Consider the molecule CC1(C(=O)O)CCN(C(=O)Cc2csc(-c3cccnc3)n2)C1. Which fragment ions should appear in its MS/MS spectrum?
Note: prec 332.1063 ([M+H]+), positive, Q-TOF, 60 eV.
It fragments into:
Abundant (30-100%) | 175.033 [C9H7N2S+]	105.046	84.082 [C5H10N+]	70.996
Less abundant (5-30%) | 203.028 [C10H7N2OS+]	148.022	131.061	112.077 [C6H10NO+]	82.066 [C5H8N+]
Low abundance (0-5%) | 177.048 [C9H9N2S+]	174.026 [C9H6N2S+]	142.053	130.087 [C6H12NO2+]	123.014	104.051 [C7H6N+]	78.035 [C5H4N+]
